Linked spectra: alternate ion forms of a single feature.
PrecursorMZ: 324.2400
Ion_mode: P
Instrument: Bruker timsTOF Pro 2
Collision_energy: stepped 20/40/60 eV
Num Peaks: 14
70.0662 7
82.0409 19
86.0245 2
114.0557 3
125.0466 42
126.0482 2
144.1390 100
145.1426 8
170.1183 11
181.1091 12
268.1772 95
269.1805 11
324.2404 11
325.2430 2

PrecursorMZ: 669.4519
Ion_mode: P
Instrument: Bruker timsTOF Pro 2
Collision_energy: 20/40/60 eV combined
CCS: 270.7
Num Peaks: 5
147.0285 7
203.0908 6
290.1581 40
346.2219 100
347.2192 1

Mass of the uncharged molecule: 323.2327 from 324.2400 as [M+H]+, 323.2313 from 669.4519 as [2M+Na]+.
1. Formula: C16H29N5O2
2. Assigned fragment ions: from the [2M+Na]+ precursor, 346.2219 C16H29N5NaO2+; 290.1581 C12H21N5NaO2+; 203.0908 C8H12N4NaO+; 147.0285 C4H4N4NaO+
3. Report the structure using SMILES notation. CC(C)COC1CCN(C(=O)NCc2ncnn2C(C)(C)C)C1
4. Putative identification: N-[(1-tert-butyl-1H-1,2,4-triazol-5-yl)methyl]-3-(2-methylpropoxy)pyrrolidine-1-carboxamide
